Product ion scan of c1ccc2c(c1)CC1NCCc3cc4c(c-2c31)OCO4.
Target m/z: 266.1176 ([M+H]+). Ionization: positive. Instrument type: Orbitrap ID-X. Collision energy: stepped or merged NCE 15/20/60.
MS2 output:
Major: 249.0909, 191.0853. Moderate: 266.1175, 219.0804, 190.0775, 178.0776. Minor: 203.0854, 202.0775, 201.0697, 193.1010, 189.0701.
